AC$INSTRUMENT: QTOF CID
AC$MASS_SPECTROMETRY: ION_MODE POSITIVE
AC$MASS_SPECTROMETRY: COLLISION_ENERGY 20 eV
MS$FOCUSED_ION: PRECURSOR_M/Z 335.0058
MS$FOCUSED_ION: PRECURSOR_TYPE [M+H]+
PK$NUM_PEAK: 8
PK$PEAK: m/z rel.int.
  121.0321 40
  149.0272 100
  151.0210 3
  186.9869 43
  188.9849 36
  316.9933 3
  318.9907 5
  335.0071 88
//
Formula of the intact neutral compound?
C11H15BrN2O3S
Report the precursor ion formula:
C11H16BrN2O3S+
Identify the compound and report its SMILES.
Cc1nc(NC(=O)CCCS(C)(=O)=O)ccc1Br
Give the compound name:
N-(5-bromo-6-methylpyridin-2-yl)-4-methanesulfonylbutanamide
